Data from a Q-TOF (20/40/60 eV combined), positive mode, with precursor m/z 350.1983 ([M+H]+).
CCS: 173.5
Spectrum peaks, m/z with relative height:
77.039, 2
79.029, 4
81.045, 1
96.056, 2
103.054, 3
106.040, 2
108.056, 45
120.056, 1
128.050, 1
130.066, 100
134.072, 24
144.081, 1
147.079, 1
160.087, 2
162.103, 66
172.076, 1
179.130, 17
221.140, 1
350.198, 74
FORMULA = C20H23N5O
SMILES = O=C(CCc1c[nH]c2ccccc12)NC1CCN(c2ncccn2)CC1
NAME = 3-(1H-indol-3-yl)-N-[1-(pyrimidin-2-yl)piperidin-4-yl]propanamide
